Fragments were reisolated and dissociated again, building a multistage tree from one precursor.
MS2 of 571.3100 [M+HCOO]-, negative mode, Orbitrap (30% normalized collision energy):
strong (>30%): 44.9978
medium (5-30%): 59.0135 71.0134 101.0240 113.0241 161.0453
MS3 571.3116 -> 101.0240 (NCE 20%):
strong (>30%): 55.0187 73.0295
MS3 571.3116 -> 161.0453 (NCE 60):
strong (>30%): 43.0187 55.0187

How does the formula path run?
C29H47O11- -(C25H42O8)-> C4H5O3-
C29H47O11- -(C23H38O6)-> C6H9O5-
Question: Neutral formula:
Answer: C28H46O9
Question: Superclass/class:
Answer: Lipids and lipid-like molecules > Prenol lipids > Terpene glycosides
Question: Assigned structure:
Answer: CC(=O)OC(COC1OC(CO)C(O)C(O)C1O)C1(C)C=C2CCC3C(C)(C)C(O)CCC3(C)C2CC1
